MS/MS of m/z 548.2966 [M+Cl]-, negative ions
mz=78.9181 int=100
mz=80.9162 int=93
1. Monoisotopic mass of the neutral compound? 513.3279
2. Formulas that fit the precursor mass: C29H41F2N5O (-1.4 ppm), C23H49ClFN5O2S (-1.5 ppm), C21H42F3N7O4 (+4.2 ppm); 45 CHNOPSFCl formulas within 5 ppm
3. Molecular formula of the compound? C29H41F2N5O
4. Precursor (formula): C29H41ClF2N5O-
5. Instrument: Orbitrap ID-X
6. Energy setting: 60% (normalized)
